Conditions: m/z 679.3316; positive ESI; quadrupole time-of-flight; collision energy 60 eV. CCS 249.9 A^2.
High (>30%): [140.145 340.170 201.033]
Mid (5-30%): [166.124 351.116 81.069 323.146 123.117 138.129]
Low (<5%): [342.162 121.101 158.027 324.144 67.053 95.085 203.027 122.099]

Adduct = [2M+H]+
Formula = C16H25N3O3S
Rdbe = 6
Smiles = S(N)(=O)(=O)c1c(C)[nH]c(C(=O)N2CCCC2C2CCCC2)c1C
